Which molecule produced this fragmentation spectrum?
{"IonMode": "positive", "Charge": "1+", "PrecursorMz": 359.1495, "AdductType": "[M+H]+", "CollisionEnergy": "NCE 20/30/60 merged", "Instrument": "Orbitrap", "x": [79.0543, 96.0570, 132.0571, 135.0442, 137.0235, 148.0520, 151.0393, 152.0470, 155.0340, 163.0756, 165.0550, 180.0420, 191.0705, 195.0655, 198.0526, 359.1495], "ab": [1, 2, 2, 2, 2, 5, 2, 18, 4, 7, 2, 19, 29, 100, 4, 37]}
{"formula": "C20H22O6", "groups": "ketone, methoxy, benzene ring", "name": "3,4,2',4',6'-PENTAMETHOXYCHALCONE", "smiles": "COc1cc(OC)c(C(=O)C=Cc2ccc(OC)c(OC)c2)c(OC)c1"}
